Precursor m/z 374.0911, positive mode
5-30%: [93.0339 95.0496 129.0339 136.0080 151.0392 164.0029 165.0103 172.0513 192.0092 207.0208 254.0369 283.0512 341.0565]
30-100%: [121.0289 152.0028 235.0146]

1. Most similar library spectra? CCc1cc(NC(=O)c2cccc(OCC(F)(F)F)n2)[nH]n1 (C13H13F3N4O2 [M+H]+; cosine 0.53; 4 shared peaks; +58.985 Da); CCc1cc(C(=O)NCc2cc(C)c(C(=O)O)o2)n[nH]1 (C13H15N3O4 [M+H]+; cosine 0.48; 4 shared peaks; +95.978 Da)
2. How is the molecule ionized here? [M+H]+
3. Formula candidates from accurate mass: C12H21Cl2F4NO3 (+1.0 ppm), C18H16ClN3O4 (+2.4 ppm), C16H12FN5O5 (+4.2 ppm); 133 CHNOPSFCl formulas within 10 ppm
4. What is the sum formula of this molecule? C18H16ClN3O4
5. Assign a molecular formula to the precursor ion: C18H17ClN3O4+
6. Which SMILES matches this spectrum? COc1ccc(Cl)cc1-c1cc(NC(=O)c2occ3c2CCOC3)[nH]n1
7. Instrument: Bruker timsTOF Pro 2
8. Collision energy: 60 eV
9. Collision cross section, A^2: 191.8
